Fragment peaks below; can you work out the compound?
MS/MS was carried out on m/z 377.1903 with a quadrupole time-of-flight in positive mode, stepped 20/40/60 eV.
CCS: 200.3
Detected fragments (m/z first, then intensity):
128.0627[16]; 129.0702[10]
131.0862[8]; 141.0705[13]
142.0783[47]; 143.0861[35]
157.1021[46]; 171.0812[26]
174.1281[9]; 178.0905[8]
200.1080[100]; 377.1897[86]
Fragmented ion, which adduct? [M+H]+. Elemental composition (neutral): C20H28N2O3S. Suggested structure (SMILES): Cc1cccc(C2=CCN(C(=O)NC3CCC(S(C)(=O)=O)CC3)CC2)c1.
